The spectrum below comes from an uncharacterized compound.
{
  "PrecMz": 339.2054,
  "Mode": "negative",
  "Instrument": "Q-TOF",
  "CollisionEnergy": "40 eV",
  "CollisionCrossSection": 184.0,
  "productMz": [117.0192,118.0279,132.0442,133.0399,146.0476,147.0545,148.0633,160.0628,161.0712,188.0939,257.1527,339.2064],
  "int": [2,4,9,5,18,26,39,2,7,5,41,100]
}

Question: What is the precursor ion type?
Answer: [M-H]-
Question: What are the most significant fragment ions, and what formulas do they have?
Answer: 257.1527 C13H17N6-, 188.0939 C9H10N5-, 161.0712 C7H7N5-, 148.0633 C6H6N5-, 147.0545 C6H5N5-, 146.0476 C6H4N5-, 133.0399 C5H3N5-, 132.0442 C6H4N4-
Question: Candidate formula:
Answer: C17H24N8
Question: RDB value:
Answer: 10
Question: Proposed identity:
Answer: N-methyl-N-{[(2R,3S)-1-methyl-2-(1-methyl-1H-pyrazol-5-yl)piperidin-3-yl]methyl}-7H-purin-6-amine
Question: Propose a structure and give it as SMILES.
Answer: CN(CC1CCCN(C)C1c1ccnn1C)c1ncnc2nc[nH]c12
